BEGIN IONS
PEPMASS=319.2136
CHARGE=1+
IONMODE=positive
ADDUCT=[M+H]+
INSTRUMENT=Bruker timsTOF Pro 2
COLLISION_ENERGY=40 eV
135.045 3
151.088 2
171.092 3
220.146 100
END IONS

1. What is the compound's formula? C17H26N4O2
2. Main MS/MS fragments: 220.146 C12H18N3O+, 171.092 C11H11N2+
3. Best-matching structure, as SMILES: CC(C)c1nccc(N2CCCC(O)(C(=O)N3CCCC3)C2)n1
